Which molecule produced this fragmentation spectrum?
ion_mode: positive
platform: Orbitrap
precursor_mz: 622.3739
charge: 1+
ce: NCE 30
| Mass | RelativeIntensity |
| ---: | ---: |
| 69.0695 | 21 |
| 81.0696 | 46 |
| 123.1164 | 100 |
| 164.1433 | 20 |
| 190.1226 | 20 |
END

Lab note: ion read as [M+H-H2O]+, so M = 622.3739 + 17.0033 = 639.3772 Da.
Against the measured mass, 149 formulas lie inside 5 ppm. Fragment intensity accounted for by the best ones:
C33H49F4N5O3 +0.1 ppm, 100%
C37H53NO8 +0.1 ppm, 100%
C32H50N9O3P -0.4 ppm, 100%
C33H50ClN9O2 -0.6 ppm, 100%
Tie-break: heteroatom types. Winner C37H53NO8 (+0.1 ppm, RDBE 12); runner-up C33H49F4N5O3 needs more element kinds.
Main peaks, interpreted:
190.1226 C12H16NO+, loss of C25H36O6
164.1433 C11H18N+, loss of C26H34O7
123.1164 C9H15+, loss of C28H37NO7
81.0696 C6H9+, loss of C31H43NO7
69.0695 C5H9+, loss of C32H43NO7; prenyl cation
Classification: Phenylpropanoids and polyketides > Macrolides and analogues > Milbemycins
Compound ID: Moxidectin; molecular formula C37H53NO8; SMILES CON=C1CC2(CC3CC(CC=C(C)CC(C)C=CC=C4COC5C(O)C(C)=CC(C(=O)O3)C45O)O2)OC(C(C)=CC(C)C)C1C
